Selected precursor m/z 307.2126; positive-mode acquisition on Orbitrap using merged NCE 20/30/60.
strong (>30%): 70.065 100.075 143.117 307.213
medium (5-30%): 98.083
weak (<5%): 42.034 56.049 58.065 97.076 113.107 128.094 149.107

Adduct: [M+H]+
Formula: C16H26N4O2
Smiles: C(=O)(CN1CCN(CCO)CC1)Nc1ccc(N(C)C)cc1
Name: N-[4-(dimethylamino)phenyl]-2-[4-(2-hydroxyethyl)-1-piperazinyl]acetamide
